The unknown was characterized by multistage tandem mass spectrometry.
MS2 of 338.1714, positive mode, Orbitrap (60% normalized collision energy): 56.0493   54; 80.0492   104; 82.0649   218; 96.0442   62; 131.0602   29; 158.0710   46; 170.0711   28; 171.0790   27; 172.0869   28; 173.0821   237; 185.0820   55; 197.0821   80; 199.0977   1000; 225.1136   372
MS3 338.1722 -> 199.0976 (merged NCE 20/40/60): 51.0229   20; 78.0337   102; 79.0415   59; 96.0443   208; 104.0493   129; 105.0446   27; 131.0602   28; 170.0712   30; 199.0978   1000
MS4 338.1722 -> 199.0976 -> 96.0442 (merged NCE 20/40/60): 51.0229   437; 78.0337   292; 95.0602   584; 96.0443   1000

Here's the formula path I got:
C17H20N7O+ -(C6H9N3O)-> C11H11N4+
How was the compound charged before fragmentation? [M+H]+
Predicted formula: C17H19N7O
Please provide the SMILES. Cc1noc(CN2CCN(c3ccc(-c4ccccn4)nn3)CC2)n1
